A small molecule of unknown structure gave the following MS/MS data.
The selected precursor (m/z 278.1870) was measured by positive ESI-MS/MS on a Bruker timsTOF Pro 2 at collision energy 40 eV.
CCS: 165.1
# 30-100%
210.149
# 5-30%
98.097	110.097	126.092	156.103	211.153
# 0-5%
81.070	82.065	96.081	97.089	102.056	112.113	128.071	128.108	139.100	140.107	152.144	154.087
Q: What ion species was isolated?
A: [M+H]+
Q: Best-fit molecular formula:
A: C15H23N3O2
Q: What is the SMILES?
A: C=CCCOCC(=O)N1CCCCC1Cn1cccn1
